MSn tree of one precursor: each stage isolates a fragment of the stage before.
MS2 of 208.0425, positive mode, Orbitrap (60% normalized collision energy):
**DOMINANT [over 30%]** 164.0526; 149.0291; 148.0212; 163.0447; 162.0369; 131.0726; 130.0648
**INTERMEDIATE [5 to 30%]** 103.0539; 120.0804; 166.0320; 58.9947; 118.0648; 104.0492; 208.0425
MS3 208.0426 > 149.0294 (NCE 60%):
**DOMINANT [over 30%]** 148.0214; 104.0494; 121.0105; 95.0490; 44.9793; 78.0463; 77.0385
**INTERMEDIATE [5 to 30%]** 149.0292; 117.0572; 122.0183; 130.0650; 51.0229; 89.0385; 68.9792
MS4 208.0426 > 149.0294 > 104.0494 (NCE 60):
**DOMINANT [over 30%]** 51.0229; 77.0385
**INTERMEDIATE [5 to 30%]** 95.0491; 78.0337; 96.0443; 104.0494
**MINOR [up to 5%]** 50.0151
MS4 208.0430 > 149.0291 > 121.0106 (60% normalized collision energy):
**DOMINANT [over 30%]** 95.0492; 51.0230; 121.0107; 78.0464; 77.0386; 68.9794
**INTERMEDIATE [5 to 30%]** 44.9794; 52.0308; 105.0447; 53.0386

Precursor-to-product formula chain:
C10H10NO2S+ -(C2H3O2)-> C8H7NS+ -(CHS)-> C7H6N+
C10H10NO2S+ -(C2H3O2)-> C8H7NS+ -(CH2N)-> C7H5S+
ADDUCT: [M+H]+
FORMULA: C10H9NO2S
SMILES: Cc1ccnc2sc(C(=O)O)c(C)c12
